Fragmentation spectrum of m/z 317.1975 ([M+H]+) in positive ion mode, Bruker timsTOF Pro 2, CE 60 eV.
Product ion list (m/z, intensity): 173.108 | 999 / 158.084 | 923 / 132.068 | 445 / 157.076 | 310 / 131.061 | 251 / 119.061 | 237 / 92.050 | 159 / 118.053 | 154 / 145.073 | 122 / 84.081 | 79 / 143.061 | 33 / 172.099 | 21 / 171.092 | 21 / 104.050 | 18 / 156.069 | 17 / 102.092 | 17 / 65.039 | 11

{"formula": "C17H24N4O2", "smiles": "CC(C)C(NC(=O)N1CCCC(O)C1)c1nc2ccccc2[nH]1"}
